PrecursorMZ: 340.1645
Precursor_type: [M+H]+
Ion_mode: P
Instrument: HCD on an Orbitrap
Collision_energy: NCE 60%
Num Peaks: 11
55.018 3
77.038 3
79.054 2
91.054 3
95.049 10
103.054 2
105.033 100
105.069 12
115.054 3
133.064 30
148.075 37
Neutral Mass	339.1583
Formula	C19H21N3O3
Groups	amide; alcohol; urea; benzene ring
Smiles	O=C(NCCNC(=O)c1ccccc1)NC1c2ccccc2CC1O
